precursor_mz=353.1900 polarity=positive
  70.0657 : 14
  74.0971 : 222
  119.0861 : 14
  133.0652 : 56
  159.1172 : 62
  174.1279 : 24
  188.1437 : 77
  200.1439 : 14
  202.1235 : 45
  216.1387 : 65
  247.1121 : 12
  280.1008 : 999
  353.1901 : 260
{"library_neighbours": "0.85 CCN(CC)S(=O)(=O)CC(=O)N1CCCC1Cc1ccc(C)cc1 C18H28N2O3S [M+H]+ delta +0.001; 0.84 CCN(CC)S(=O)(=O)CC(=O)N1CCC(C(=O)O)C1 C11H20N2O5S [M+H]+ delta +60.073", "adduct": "[M+H]+", "neutral_mass": "352.1821", "formula": "C18H28N2O3S", "fragments": "280.1008 C14H18NO3S+, 188.1437 C13H18N+, 74.0971 C4H12N+", "smiles": "O=C(CS(=O)(=O)N(CC)CC)N1CCC(c2ccc(C)cc2C)C1", "instrument": "Bruker timsTOF Pro 2", "collision_energy": "20 eV", "ccs": "189.2"}
